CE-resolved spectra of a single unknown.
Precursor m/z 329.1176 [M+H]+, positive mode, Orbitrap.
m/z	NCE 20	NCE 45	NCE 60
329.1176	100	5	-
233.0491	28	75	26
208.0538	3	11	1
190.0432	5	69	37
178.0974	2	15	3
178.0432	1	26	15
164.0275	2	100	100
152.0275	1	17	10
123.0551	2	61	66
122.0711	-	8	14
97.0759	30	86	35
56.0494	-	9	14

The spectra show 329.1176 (C15H17N6OS+) as the strongest signal at low energy, with 164.0275 (C7H6N3S+) taking its place at high energy.
Q: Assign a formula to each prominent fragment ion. 233.0491 C10H9N4OS+; 190.0432 C9H8N3S+; 178.0974 C9H12N3O+; 178.0432 C8H8N3S+; 164.0275 C7H6N3S+; 152.0275 C6H6N3S+; 123.0551 C6H7N2O+; 122.0711 C6H8N3+
Best-fit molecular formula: C15H16N6OS
Propose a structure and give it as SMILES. Cc1cc(C(=O)NC2CN(c3ncnc4ccsc34)C2)n(C)n1
